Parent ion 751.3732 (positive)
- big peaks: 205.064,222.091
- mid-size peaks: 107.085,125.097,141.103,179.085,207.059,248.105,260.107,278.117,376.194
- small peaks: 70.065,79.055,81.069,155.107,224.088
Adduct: [2M+H]+
Neutral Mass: 375.1828
Formula: C16H29N3O5S
Name: N-{1,9-dioxaspiro[5.5]undecan-4-yl}-3-(ethylsulfamoyl)pyrrolidine-1-carboxamide
Smiles: CCNS(=O)(=O)C1CCN(C(=O)NC2CCOC3(CCOCC3)C2)C1
Instrument: Bruker timsTOF Pro 2
Collision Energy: 60 eV
Ccs: 271.1
